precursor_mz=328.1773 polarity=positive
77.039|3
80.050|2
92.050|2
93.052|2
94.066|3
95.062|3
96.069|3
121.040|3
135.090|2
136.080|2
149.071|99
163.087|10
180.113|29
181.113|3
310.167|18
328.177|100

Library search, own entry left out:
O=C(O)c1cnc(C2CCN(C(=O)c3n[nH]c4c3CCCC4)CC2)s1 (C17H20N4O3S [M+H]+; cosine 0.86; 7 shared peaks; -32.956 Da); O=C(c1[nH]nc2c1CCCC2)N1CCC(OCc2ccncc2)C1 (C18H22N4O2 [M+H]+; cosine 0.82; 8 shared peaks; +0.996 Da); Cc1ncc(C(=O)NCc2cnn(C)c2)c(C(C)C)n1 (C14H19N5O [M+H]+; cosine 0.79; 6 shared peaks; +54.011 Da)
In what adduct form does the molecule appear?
[M+H]+
Which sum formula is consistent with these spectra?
C17H21N5O2
Structural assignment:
n1cc(N2CCOCC2)ccc1NC(=O)c1[nH]nc2c1CCCC2
Instrument:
Bruker timsTOF Pro 2
Which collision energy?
stepped 20/40/60 eV
Collision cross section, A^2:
184.6
